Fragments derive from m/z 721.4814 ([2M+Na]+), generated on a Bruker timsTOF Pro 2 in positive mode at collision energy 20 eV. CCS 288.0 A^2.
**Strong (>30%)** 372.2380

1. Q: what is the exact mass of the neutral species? 349.2478
2. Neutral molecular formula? C18H31N5O2
3. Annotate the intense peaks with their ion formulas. 372.2380 C18H31N5NaO2+
